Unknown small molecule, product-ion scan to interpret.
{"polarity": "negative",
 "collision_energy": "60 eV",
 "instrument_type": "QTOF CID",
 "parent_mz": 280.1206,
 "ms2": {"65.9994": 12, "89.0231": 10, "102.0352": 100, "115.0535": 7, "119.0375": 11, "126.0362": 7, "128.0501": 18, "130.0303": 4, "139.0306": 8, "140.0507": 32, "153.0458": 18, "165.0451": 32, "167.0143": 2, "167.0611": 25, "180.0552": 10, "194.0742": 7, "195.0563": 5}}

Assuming [M-H]-, subtracting the adduct gives 280.1206 + 1.0073 = 281.1279 Da for the neutral.
Formula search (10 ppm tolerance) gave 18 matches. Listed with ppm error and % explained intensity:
C15H15N5O +0.8 ppm, 94%
C12H16FN5O2 -3.3 ppm, 65%
C13H20N3O2P -5.1 ppm, 65%
Most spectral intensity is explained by C15H15N5O; it sits at +0.8 ppm with RDBE 11.
Annotated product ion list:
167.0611 C11H7N2-, loss of C4H7N3O
165.0451 C11H5N2-, loss of C4H9N3O
153.0458 C10H5N2-, loss of C5H9N3O
140.0507 C10H6N-, loss of C5H8N4O
128.0501 C9H6N-, loss of C6H8N4O
119.0375 C5H3N4-, loss of C10H11NO
102.0352 C7H4N-, loss of C8H10N4O
Rough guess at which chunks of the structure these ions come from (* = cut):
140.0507 *C1(c2cccc(C#N)c2)CC1
102.0352 *c1cccc(C#N)c1
What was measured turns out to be c1(C(=O)NC2(c3cccc(C#N)c3)CC2)cnnn1CC, i.e. C15H15N5O.
